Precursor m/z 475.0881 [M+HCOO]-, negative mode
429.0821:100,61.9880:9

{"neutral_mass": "430.0900", "candidate_formulas": "C17H23ClN4O3S2 (-0.3 ppm), C23H21ClFO3P (-0.4 ppm), C13H22ClF2N6O2PS (-4.7 ppm); 155 CHNOPSFCl formulas within 5 ppm", "formula": "C17H23ClN4O3S2", "precursor_ion": "C18H24ClN4O5S2-", "fragments": "429.0821 C17H22ClN4O3S2-", "neutral_losses": "CH2O2 (formic acid from the adduct) to 429.0821", "smiles": "Cc1cc(NC(=O)C2CCN(S(=O)(=O)c3ccc(Cl)s3)CC2)n(C(C)C)n1", "instrument": "Orbitrap ID-X", "collision_energy": "NCE 20%"}
